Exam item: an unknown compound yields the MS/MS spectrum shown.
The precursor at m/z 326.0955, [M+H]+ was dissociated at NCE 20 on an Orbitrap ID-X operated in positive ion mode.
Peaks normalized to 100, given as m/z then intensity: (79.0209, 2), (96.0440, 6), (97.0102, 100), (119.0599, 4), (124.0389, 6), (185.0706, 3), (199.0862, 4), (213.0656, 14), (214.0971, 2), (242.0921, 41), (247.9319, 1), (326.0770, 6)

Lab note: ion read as [M+H]+, so M = 326.0955 - 1.0073 = 325.0882 Da.
We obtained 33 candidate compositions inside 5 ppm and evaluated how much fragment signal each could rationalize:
C17H15N3O2S -0.8 ppm, 99%
C8H17FN7O2PS -1.2 ppm, 99%
C14H16FN3O3S -4.4 ppm, 99%
Fragment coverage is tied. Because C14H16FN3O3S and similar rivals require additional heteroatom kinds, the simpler C17H15N3O2S is chosen (-0.8 ppm; RDBE 12).
Explained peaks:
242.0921 C13H12N3O2+, loss of C4H4S
213.0656 C12H9N2O2+, loss of C5H7NS
199.0862 C12H11N2O+, loss of C5H5NOS
119.0599 C7H7N2+, loss of C10H9NO2S
97.0102 C5H5S+, loss of C12H11N3O2
96.0440 C5H6NO+, loss of C12H10N2OS
Give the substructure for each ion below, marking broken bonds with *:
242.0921 *CN1CC(c2nc(-c3ccccc3)no2)CC1=O
213.0656 *CC(CC(*)=O)c1nc(-c2ccccc2)no1
97.0102 *Cc1cccs1
96.0440 *CN1CC(*)CC1=O
What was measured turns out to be O=C1CC(c2nc(-c3ccccc3)no2)CN1Cc1cccs1, i.e. C17H15N3O2S.
